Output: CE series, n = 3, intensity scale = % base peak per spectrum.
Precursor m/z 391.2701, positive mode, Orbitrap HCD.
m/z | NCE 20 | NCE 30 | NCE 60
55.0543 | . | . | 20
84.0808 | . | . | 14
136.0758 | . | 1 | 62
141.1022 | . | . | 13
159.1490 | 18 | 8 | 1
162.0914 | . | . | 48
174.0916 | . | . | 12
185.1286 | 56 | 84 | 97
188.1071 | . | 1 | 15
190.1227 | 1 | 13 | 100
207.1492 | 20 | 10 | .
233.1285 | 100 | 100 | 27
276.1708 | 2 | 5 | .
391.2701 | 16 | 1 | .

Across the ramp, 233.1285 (C13H17N2O2+) is the base peak at the low end and 190.1227 (C12H16NO+) at the high end.
Adduct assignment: [M+H]+
Major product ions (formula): 233.1285 C13H17N2O2+; 207.1492 C12H19N2O+; 190.1227 C12H16NO+; 188.1071 C12H14NO+; 185.1286 C9H17N2O2+; 174.0916 C11H12NO+; 162.0914 C10H12NO+; 159.1490 C8H19N2O+
Best-fit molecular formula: C21H34N4O3
Deduced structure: COc1ccccc1N1CCC(NC(=O)NCCN2CCOC(C)(C)C2)CC1
